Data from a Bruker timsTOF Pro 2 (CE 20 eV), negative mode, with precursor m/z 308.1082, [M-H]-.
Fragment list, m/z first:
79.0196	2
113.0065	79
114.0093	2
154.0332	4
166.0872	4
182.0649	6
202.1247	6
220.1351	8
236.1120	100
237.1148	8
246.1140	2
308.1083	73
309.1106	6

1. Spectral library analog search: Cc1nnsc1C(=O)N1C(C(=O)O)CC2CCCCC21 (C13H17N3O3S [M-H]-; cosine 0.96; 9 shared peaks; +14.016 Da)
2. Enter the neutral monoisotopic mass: 309.1147
3. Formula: C14H19N3O3S
4. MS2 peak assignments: 166.0872 C9H12NO2-
5. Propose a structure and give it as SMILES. CCc1nnsc1C(=O)N1C(C(=O)O)CC2CCCCC21
